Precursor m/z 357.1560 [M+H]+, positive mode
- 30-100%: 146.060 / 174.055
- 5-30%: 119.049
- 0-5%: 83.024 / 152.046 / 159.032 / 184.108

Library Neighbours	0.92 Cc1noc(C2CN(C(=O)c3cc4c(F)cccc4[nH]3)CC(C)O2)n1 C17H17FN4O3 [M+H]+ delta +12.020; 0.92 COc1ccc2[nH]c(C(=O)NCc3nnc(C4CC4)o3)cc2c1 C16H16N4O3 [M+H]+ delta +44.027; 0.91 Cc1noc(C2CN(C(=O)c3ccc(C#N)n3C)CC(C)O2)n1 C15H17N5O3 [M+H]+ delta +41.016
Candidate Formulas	C18H20N4O4 (+0.8 ppm), C14H25FO9 (+1.3 ppm), C16H25N2O5P (-3.9 ppm), C11H25N4O7P (+7.4 ppm); 70 CHNOPSFCl formulas within 10 ppm
Formula	C18H20N4O4
Smiles	COc1ccc2[nH]c(C(=O)N3CC(C)OC(c4nc(C)no4)C3)cc2c1
Instrument	Bruker timsTOF Pro 2
Collision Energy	40 eV
Ccs	186.4
